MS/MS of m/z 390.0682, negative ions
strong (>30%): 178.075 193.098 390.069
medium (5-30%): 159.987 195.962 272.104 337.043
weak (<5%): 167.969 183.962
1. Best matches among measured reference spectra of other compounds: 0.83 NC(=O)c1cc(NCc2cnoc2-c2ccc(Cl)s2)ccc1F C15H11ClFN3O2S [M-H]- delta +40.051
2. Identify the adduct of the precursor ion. [M-H]-
3. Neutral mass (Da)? 391.0757
4. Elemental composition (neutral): C18H18ClN3O3S
5. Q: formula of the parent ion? C18H17ClN3O3S-
6. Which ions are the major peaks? 272.104 C14H14N3O3-; 195.962 C8H3ClNOS-; 193.098 C10H13N2O2-; 167.969 C7H3ClNS-; 159.987 C8H2NOS-
7. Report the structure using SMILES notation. COc1ccc(C(=O)N(C)C)cc1NCc1cnoc1-c1ccc(Cl)s1
8. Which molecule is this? 3-({[5-(5-chlorothiophen-2-yl)-1,2-oxazol-4-yl]methyl}amino)-4-methoxy-N,N-dimethylbenzamide
9. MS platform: Bruker timsTOF Pro 2
10. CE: 20 eV
11. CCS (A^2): 189.5
